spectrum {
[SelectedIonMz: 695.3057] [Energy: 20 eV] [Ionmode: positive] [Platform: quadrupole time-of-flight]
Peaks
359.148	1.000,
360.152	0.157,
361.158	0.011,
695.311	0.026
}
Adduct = [2M+Na]+
Neutral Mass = 336.1586
Formula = C19H20N4O2
Fragments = 359.148 C19H20N4NaO2+
